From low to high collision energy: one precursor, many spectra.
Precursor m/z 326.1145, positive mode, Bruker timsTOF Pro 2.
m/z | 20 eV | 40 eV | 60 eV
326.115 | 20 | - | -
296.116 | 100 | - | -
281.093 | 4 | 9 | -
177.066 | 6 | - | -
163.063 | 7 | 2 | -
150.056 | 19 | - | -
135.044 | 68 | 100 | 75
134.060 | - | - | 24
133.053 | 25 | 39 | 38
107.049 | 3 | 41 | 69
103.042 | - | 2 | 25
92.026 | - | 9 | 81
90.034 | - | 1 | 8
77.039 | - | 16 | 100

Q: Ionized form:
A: [M+H]+
Q: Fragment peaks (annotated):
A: 150.056 C8H8NO2+, 135.044 C8H7O2+, 134.060 C8H8NO+, 133.053 C8H7NO+, 107.049 C7H7O+, 103.042 C7H5N+, 77.039 C6H5+
Q: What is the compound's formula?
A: C17H15N3O4
Q: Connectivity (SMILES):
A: COc1ccc(-c2nonc2NC(=O)c2cccc(OC)c2)cc1
Q: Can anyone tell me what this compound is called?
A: 3-methoxy-N-[4-(4-methoxyphenyl)-1,2,5-oxadiazol-3-yl]benzamide
